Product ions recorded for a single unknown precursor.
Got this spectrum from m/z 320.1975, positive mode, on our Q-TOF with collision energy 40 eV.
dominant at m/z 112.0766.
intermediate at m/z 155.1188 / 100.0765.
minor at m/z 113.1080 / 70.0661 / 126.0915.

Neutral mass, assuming [M+H]+: 320.1975 - 1.0073 = 319.1902 Da.
Mass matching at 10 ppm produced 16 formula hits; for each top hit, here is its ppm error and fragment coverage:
C10H25N9OS -0.2 ppm, 100%
C14H26FN3O4 -1.6 ppm, 100%
C17H25N3O3 +2.0 ppm, 100%
C12H26ClN7O +4.7 ppm, 100%
Fragment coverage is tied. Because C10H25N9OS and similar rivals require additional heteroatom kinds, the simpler C17H25N3O3 is chosen (+2.0 ppm; RDBE 7).
Assigned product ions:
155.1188 C8H15N2O+, loss of C9H11NO2
113.1080 C6H13N2+, loss of C11H13NO3
112.0766 C6H10NO+, loss of C11H16N2O2
100.0765 C5H10NO+, loss of C12H16N2O2
Record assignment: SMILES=COc1cccc(NC(=O)CCN2CCCN(C(C)=O)CC2)c1; formula=C17H25N3O3
